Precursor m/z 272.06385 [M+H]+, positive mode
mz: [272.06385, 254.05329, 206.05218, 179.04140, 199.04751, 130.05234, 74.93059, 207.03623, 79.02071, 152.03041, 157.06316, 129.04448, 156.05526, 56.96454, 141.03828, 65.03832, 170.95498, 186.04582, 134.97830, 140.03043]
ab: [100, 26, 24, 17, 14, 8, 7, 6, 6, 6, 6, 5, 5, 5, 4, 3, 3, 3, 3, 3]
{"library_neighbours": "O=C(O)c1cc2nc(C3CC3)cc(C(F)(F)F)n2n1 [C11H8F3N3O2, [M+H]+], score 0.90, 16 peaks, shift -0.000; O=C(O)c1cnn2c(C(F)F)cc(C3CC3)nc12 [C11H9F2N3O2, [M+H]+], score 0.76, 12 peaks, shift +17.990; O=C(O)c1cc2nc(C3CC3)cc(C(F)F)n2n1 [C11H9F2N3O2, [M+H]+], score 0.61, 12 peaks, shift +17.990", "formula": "C11H8F3N3O2", "fragments": "254.05329 C11H7F3N3O+, 206.05218 C10H6F2N3+, 186.04582 C10H5FN3+, 157.06316 C9H7N3+, 156.05526 C9H6N3+", "neutral_losses": "H2O (water) to 254.05329", "groups": "carboxylic acid, pyrazole, pyrimidine, trifluoromethyl", "smiles": "O=C(O)c1cnn2c(C(F)(F)F)cc(C3CC3)nc12", "instrument": "Orbitrap ID-X", "collision_energy": "NCE 20/45/60 merged"}
